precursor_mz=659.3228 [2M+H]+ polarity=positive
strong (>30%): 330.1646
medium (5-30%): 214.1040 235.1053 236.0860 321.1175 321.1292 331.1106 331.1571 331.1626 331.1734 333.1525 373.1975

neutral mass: 329.1562
formula: C18H23N3OS
smiles: Cc1cc(C)n(Cc2ccc(C(=O)N3CCCSCC3)cc2)n1
instrument: Bruker timsTOF Pro 2
collision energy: 40 eV
